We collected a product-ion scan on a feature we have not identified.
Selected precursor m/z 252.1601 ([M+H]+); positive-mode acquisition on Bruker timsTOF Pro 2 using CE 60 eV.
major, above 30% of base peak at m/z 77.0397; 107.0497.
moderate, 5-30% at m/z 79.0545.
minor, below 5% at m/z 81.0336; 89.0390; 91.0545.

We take [M+H]+, so the intact neutral weighs 252.1601 - 1.0073 = 251.1528 Da.
Elemental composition C14H21NO3 (+2.7 ppm, RDBE 5), picked from 8 formulas within 10 ppm.
Taking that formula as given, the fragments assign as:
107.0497 C7H7O+, loss of C7H15NO2
79.0545 C6H7+, loss of C8H15NO3
77.0397 C6H5+, loss of C8H17NO3; phenyl
Fragments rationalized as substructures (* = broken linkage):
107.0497 *Cc1cccc(O)c1
79.0545 *c1cccc(*)c1
77.0397 *c1cccc(*)c1
In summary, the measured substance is CC(C)C(O)CCNC(=O)Cc1cccc(O)c1, of composition C14H21NO3.
Why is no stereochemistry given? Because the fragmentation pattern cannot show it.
